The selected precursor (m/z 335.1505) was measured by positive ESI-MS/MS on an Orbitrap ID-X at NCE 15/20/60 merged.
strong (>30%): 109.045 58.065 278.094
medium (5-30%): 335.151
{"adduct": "[M+H]+", "candidate_formulas": "C11H19F5N4O2 (+1.2 ppm), C16H19FN4O3 (-2.7 ppm), C14H19ClN8 (+3.3 ppm); 29 CHNOPSFCl formulas within 5 ppm", "formula": "C16H19FN4O3", "precursor_ion": "C16H20FN4O3+", "diagnostic_ions": "109.045 = fluorobenzyl", "smiles": "Cn1c(C(C)(C)N)nc(C(=O)NCc2ccc(F)cc2)c(O)c1=O"}
